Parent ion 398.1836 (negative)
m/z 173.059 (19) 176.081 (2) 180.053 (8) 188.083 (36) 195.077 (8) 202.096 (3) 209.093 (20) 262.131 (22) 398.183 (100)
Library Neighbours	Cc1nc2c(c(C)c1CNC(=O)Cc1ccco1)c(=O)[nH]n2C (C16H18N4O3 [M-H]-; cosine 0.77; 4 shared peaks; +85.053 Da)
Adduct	[M-H]-
Neutral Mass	399.1907
Formula	C20H25N5O4
Fragments	262.131 C12H16N5O2-; 209.093 C10H13N2O3-; 188.083 C10H10N3O-
Smiles	c1(C)nc2c(c(C)c1CNC(=O)NCc1ccc(OC)c(OC)c1)c(=O)[nH]n2C
Name	1-[(3,4-dimethoxyphenyl)methyl]-3-({1,4,6-trimethyl-3-oxo-1H,2H,3H-pyrazolo[3,4-b]pyridin-5-yl}methyl)urea
Instrument	Bruker timsTOF Pro 2
Collision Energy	stepped 20/40/60 eV
Ccs	188.4
